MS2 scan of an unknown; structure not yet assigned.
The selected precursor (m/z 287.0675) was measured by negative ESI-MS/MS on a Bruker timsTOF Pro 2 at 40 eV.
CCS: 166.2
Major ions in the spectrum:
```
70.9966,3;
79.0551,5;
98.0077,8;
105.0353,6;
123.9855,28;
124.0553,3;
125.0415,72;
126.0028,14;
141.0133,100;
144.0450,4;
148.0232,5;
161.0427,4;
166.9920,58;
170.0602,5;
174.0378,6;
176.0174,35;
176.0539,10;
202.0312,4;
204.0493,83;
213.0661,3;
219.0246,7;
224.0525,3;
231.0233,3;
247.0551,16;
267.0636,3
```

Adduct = [M-H]-
Neutral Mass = 288.0744
Precursor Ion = C12H13F2N2O2S-
Formula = C12H14F2N2O2S
Rdbe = 6
Smiles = NC(=O)c1cc(NC(=O)CC2CCCC2(F)F)cs1
